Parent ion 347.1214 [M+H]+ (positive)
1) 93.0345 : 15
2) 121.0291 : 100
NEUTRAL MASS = 346.1129
FORMULA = C18H16F2N2O3
SMILES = NC(=O)COc1ccccc1C(=O)N1CCCc2c(F)ccc(F)c21
INSTRUMENT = Bruker timsTOF Pro 2
COLLISION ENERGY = 60 eV
CCS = 172.0
